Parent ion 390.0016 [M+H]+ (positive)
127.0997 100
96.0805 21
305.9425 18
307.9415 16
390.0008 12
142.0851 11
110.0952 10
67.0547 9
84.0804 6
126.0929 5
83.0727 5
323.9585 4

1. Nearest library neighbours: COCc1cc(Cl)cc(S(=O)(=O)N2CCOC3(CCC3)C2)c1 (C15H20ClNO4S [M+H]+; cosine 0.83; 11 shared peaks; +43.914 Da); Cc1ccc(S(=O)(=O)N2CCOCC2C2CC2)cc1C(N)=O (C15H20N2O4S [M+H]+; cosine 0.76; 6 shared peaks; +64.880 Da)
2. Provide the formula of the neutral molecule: C14H16BrNO5S
3. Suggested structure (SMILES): O=C(O)c1cc(Br)cc(S(=O)(=O)N2CCOC3(CCC3)C2)c1
4. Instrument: Bruker timsTOF Pro 2
5. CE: 20 eV
6. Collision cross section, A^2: 176.9
